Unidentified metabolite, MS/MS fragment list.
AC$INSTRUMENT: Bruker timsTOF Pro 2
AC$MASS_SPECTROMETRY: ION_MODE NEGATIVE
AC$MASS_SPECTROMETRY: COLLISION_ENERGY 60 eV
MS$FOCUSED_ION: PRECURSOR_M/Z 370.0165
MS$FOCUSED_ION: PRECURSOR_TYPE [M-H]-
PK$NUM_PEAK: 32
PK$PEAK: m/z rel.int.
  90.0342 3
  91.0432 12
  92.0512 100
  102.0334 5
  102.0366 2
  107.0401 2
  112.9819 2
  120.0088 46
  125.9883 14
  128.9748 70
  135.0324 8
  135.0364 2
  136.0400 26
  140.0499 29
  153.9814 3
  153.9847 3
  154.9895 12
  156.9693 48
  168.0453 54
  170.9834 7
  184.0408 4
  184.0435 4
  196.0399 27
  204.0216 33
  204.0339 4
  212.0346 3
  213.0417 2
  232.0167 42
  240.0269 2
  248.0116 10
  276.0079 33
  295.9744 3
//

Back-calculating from [M-H]-, 370.0165 + 1.0073 yields a neutral mass of 371.0238 Da.
Of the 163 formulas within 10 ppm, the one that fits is C15H14ClNO6S (+2.0 ppm, RDBE 9).
How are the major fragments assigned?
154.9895 C7H4ClO2-, loss of C8H9NO4S
136.0400 C7H6NO2-, loss of C8H7ClO4S
135.0324 C7H5NO2-, loss of C8H8ClO4S
102.0334 C7H4N-, loss of C8H9ClO6S
92.0512 C6H6N-, loss of C9H7ClO6S
91.0432 C6H5N-, loss of C9H8ClO6S
90.0342 C6H4N-, loss of C9H9ClO6S
Explained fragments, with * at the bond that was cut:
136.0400 *Nc1ccc(C(=O)O)cc1
135.0324 *Nc1ccc(C(=O)O)cc1
92.0512 *Nc1ccc(*)cc1
91.0432 *Nc1ccc(*)cc1
Everything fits 4-(4-chloro-2,5-dimethoxybenzenesulfonamido)benzoic acid, C15H14ClNO6S, SMILES c1cc(C(=O)O)ccc1NS(=O)(=O)c1cc(OC)c(Cl)cc1OC.
